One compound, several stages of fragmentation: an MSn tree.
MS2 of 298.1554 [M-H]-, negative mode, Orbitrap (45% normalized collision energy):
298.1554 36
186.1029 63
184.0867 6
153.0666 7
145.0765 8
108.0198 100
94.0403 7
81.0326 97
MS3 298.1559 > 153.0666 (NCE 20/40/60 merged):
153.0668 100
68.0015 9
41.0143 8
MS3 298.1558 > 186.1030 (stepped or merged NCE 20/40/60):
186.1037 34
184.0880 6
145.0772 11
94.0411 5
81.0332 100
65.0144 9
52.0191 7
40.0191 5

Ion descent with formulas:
C17H20N3O2- -(C6H8O2)-> C11H12N3-
Based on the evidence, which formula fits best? C17H21N3O2
Q: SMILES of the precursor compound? N(C(=O)C1CCOCC1)c1ccnn1Cc1cccc(C)c1
